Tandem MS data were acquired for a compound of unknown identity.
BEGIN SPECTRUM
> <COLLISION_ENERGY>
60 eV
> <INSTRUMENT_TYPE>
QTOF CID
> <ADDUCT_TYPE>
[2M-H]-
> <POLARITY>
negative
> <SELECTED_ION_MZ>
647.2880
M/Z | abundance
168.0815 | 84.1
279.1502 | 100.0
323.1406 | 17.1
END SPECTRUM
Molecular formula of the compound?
C19H20N2O3
Structural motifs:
carboxylic acid; amide; benzene ring; pyridine; piperidine
2D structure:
Cc1nc(-c2ccccc2)ccc1C(=O)N1CCCC(C(=O)O)C1
